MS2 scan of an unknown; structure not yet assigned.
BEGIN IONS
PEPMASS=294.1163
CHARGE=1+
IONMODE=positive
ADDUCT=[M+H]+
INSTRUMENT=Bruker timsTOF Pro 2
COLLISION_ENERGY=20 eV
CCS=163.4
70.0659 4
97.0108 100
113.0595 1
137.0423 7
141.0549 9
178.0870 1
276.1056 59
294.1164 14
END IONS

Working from [M+H]+: M = 294.1163 - 1.0073 = 293.1090 Da.
Of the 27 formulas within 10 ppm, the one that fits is C15H19NO3S (+1.6 ppm, RDBE 7).
Here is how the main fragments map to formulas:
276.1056 C15H18NO2S+, loss of water (H2O)
141.0549 C7H9O3+, loss of C8H11NS
137.0423 C8H9S+, loss of C7H11NO3
97.0108 C5H5S+, loss of C10H15NO3
70.0659 C4H8N+, loss of C11H12O3S
Likely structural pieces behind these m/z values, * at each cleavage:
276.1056 *C(=O)C1CCC(C(=O)N(CC=C)Cc2cccs2)C1
141.0549 *C(=O)C1CCC(C(=O)O)C1
97.0108 *Cc1cccs1
70.0659 *CN(*)CC=C
Name: rac-(1R,3S)-3-[(prop-2-en-1-yl)[(thiophen-2-yl)methyl]carbamoyl]cyclopentane-1-carboxylic acid; Formula: C15H19NO3S; SMILES: C=CCN(Cc1cccs1)C(=O)C1CCC(C(=O)O)C1
